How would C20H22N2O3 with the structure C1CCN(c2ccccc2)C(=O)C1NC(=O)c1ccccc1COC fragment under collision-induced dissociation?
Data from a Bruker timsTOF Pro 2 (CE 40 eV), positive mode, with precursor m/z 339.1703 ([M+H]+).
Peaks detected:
91.0543 / 246 "C7H7+"
106.0650 / 26 "C7H8N+"
119.0495 / 415 "C8H7O+"
146.0968 / 447 "C10H12N+"
149.0601 / 1000 "C9H9O2+"
174.0918 / 22 "C11H12NO+"
186.0917 / 39 "C12H12NO+"
307.1441 / 21 "C19H19N2O2+"
